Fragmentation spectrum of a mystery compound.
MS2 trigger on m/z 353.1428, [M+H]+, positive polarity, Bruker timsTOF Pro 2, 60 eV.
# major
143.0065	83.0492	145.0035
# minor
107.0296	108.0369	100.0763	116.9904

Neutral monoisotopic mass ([M+H]+): 353.1428 - 1.0073 = 352.1355 Da
There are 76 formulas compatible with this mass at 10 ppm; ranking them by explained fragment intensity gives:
C18H22ClFN2O2 +0.4 ppm, 100%
C14H20F4N4S +3.0 ppm, 100%
C12H17FN10S +3.6 ppm, 100%
NOTE: C18H22ClFN2O2 and C14H20F4N4S tie on coverage -> reporting C18H22ClFN2O2 (+0.4 ppm, RDBE 8)
So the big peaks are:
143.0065 C7H5ClF+, loss of C11H18N2O2
107.0296 C7H4F+, loss of C11H19ClN2O2
83.0492 C5H7O+, loss of C13H16ClFN2O
Answer: C18H22ClFN2O2, O=C(NCCC(=O)N(Cc1c(F)cccc1Cl)C1CC1)C1CC1C
